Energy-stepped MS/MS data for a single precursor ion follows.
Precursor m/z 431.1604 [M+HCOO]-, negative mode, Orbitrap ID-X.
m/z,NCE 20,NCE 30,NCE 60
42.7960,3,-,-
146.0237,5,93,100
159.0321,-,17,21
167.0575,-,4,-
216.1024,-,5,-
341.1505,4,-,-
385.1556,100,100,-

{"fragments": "385.1556 C24H21N2O3-, 159.0321 C9H5NO2-", "formula": "C24H22N2O3", "smiles": "CC(C)CC(C(=O)Nc1ccc2ccccc2c1)N1C(=O)c2ccccc2C1=O"}
